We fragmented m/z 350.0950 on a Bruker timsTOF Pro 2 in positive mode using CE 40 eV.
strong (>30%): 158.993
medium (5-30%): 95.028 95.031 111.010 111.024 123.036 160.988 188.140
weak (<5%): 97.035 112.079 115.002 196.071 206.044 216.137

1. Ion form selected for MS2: [M+Na]+
2. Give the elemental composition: C14H18FN3O3S
3. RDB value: 7
4. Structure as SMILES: CCCc1nc(CN(CC)S(=O)(=O)c2ccccc2F)no1
